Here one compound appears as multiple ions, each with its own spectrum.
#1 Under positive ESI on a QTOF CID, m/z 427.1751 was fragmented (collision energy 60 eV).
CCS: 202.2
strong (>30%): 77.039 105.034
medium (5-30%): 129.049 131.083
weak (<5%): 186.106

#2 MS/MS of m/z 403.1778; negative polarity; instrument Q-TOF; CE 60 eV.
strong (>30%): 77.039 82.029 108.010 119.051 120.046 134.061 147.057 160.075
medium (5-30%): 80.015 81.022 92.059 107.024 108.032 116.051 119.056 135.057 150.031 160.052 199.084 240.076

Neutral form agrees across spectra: 404.1859 from 427.1751 as [M+Na]+, 404.1851 from 403.1778 as [M-H]-.
Neutral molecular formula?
C23H24N4O3
Fragment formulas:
from the [M+Na]+ precursor, 105.034 C7H5O+; 77.039 C6H5+
Predicted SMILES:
N1(Cc2ccccc2)CCC(c2nc(C(C)CNC(=O)c3ccccc3)no2)C1=O
